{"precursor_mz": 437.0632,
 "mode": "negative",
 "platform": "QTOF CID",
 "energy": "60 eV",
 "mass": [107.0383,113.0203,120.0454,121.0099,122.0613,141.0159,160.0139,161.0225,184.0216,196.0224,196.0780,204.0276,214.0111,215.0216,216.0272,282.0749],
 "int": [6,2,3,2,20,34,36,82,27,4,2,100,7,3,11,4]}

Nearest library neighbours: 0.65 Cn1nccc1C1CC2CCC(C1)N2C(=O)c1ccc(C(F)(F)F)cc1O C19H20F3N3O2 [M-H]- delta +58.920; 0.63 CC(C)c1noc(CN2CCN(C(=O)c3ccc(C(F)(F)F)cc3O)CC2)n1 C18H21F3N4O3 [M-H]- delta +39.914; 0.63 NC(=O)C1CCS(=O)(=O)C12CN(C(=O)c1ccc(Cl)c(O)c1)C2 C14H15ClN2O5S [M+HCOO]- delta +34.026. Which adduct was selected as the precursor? [M+HCOO]-. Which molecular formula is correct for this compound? C15H15F3N2O5S. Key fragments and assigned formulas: 282.0749 C14H11F3NO2-, 204.0276 C8H5F3NO2-, 184.0216 C8H4F2NO2-, 161.0225 C7H4F3O-, 141.0159 C7H3F2O-, 122.0613 C7H8NO-, 120.0454 C7H6NO-. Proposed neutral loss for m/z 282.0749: C2H5NO5S. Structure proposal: NC(=O)C1CCS(=O)(=O)C12CN(C(=O)c1ccc(C(F)(F)F)c(O)c1)C2.
